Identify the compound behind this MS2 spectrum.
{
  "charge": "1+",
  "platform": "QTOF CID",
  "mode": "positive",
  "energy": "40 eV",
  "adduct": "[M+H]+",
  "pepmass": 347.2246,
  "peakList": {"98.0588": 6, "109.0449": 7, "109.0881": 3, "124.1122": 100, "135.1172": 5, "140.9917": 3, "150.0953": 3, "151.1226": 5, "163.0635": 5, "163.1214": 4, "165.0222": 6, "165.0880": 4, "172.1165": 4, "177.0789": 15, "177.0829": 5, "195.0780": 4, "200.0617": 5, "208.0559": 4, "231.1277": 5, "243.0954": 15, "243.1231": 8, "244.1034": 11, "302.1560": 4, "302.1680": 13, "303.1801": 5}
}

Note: [M+H]+ assumed; M = 347.2246 - 1.0073 = 346.2173 Da.
Neutral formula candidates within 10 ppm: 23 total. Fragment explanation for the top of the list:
C19H27FN4O +1.3 ppm, 79%
C16H28F2N4O2 -2.0 ppm, 77%
C17H32FN2O2P -3.5 ppm, 77%
C11H26N10O3 -4.7 ppm, 68%
C19H30N4S -5.2 ppm, 75%
Best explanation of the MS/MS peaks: C19H27FN4O (+1.3 ppm, RDBE 8).
Peak-by-peak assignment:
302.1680 C17H21FN3O+, loss of dimethylamine or ethylamine (C2H7N)
244.1034 C14H13FN2O+, loss of C5H15N2
243.0954 C14H12FN2O+, loss of C5H16N2
124.1122 C8H14N+, loss of C11H14FN3O
109.0449 C7H6F+, loss of C12H22N4O; fluorobenzyl
Assigned: [(1-{1-[3-(3-fluoro-4-methylphenyl)-1,2,4-oxadiazol-5-yl]ethyl}piperidin-4-yl)methyl]dimethylamine / C19H27FN4O / Cc1ccc(-c2noc(C(C)N3CCC(CN(C)C)CC3)n2)cc1F
